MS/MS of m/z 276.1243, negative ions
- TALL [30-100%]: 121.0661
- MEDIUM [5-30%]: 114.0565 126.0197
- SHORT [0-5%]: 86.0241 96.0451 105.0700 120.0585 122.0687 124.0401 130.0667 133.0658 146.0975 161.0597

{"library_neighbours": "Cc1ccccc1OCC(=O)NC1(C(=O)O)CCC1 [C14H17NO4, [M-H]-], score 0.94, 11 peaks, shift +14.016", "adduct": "[M-H]-", "formula": "C15H19NO4", "fragments": "126.0197 C5H4NO3-, 124.0401 C6H6NO2-, 121.0661 C8H9O-, 114.0565 C5H8NO2-", "smiles": "Cc1ccc(OCC(=O)NC2(C(=O)O)CCC2)c(C)c1", "instrument": "Bruker timsTOF Pro 2", "collision_energy": "40 eV", "ccs": "172.3"}
